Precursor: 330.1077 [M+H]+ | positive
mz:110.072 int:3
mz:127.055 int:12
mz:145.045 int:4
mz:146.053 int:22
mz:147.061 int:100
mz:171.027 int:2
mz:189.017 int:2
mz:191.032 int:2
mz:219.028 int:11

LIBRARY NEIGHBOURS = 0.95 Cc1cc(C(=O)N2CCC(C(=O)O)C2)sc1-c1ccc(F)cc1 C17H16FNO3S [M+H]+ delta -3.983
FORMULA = C17H16FN3OS
SMILES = Cc1cc(C(=O)N(C)c2cnn(C)c2)sc1-c1ccc(F)cc1
INSTRUMENT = Bruker timsTOF Pro 2
COLLISION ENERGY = 60 eV
CCS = 177.6
